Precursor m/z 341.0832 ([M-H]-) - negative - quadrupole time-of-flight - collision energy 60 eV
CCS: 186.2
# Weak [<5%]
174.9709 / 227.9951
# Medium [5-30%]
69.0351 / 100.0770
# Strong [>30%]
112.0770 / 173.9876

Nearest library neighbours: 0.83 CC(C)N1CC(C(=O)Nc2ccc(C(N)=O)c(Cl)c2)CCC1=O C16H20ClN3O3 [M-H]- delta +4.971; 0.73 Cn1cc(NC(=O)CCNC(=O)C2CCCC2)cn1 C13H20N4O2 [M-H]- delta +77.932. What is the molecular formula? C16H20Cl2N2O2. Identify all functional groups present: amide, lactam, benzene ring, aryl chloride. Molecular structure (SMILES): Cc1c(Cl)cc(NC(=O)C2CCC(=O)N(C(C)C)C2)cc1Cl.
